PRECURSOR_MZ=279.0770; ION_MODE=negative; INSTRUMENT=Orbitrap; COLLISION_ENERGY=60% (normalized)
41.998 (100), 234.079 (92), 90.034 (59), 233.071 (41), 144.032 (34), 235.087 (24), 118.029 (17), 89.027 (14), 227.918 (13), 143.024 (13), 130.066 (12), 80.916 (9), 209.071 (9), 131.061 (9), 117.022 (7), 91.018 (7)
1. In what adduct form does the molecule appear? [M-H]-
2. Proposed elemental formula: C16H12N2O3
3. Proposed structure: Cc1ccc(-c2noc(-c3ccc(C(=O)O)cc3)n2)cc1
